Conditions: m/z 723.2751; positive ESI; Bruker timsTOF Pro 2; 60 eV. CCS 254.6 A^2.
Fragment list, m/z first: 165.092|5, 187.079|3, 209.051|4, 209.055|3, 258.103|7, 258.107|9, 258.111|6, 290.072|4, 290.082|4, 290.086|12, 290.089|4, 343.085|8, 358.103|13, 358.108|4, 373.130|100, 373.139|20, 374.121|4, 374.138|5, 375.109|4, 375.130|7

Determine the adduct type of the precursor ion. [2M+Na]+
What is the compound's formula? C16H22N4O3S
Which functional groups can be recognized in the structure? amide; methoxy; thioether; benzene ring
Give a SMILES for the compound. COc1ccc(OC)c(C(C)NC(=O)C(C)Sc2nncn2C)c1
